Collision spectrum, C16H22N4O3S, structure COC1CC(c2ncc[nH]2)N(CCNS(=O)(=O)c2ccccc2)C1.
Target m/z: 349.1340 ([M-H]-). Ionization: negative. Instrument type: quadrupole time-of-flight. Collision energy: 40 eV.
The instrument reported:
>30%: m/z 156.0125 [C6H6NO2S-], 199.0551
5-30%: m/z 92.0515 [C6H6N-], 117.0456 [C7H5N2-], 133.0636, 141.0015 [C6H5O2S-], 148.0878 [C8H10N3-], 249.0706 [C12H13N2O2S-]
<5%: m/z 105.0459 [C6H5N2-], 107.0618 [C6H7N2-], 119.0610 [C7H7N2-], 134.0722 [C7H8N3-], 135.0920 [C8H11N2-]
